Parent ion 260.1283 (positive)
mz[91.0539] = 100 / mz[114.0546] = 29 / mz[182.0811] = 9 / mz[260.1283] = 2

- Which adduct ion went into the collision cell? [M+H]+
- Assigned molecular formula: C15H17NO3
- What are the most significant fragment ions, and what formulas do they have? 182.0811 C9H12NO3+, 114.0546 C5H8NO2+, 91.0539 C7H7+
- Structural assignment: O=C1N(Cc2ccccc2)CC2(OCCO2)C12CC2
- Instrument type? Orbitrap ID-X
- Collision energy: NCE 45%
